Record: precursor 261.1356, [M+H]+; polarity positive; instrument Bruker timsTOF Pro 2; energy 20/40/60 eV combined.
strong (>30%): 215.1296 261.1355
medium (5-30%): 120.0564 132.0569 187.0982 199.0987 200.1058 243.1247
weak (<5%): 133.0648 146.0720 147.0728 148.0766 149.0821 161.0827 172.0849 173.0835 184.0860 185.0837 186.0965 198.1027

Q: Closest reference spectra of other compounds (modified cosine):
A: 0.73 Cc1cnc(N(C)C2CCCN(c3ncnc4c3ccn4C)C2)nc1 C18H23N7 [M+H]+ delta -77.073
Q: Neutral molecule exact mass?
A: 260.1273
Q: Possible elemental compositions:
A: C10H17FN4O3 (-0.6 ppm), C13H16N4O2 (+3.8 ppm), C10H20ClF3N2 (+6.2 ppm), C10H20N4O2S (-9.1 ppm); 12 CHNOPSFCl formulas within 10 ppm
Q: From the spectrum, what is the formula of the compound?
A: C13H16N4O2
Q: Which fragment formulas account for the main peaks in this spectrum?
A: 243.1247 C13H15N4O+; 215.1296 C12H15N4+; 199.0987 C11H11N4+; 198.1027 C12H12N3+; 187.0982 C10H11N4+; 173.0835 C9H9N4+; 132.0569 C7H6N3+; 120.0564 C6H6N3+
Q: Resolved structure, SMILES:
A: Cc1cc2c(N3CCC(C)(C(=O)O)C3)nccn2n1
